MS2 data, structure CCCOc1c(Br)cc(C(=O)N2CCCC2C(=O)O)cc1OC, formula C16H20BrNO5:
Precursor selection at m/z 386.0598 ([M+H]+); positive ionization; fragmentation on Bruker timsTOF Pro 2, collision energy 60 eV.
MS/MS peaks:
79.0181 28 C5H3O+
94.0417 56
121.0285 7
142.9495 15
154.9497 12 C6H4Br+
157.9365 8
170.9446 5 C6H4BrO+
172.9603 60 C6H6BrO+
185.9316 66
200.9554 62 C7H6BrO2+
213.9272 10
228.9503 100 C8H6BrO3+
